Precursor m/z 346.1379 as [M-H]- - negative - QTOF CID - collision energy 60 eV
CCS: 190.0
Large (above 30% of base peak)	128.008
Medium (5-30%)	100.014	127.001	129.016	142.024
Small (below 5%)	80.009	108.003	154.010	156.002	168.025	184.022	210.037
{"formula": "C18H19F2N3O2", "groups": "amide; phenol; aniline nitrogen; benzene ring; pyridine; piperazine; aryl fluoride", "smiles": "Cc1cccc(N2CCN(C(=O)c3cc(F)c(O)c(F)c3)C(C)C2)n1"}
